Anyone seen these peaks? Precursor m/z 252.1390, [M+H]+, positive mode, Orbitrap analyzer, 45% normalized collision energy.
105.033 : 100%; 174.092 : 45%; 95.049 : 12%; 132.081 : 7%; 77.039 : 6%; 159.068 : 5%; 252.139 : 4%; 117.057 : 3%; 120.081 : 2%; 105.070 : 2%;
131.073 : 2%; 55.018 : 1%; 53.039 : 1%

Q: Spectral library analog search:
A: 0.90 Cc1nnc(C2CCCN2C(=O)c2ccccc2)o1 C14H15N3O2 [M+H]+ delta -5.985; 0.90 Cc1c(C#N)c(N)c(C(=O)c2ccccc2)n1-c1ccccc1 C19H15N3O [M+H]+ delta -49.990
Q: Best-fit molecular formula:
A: C17H17NO
Q: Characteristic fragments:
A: 105.033 = benzoyl, 77.039 = phenyl
Q: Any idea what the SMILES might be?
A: Cc1ccc(C)c(NC=CC(=O)c2ccccc2)c1
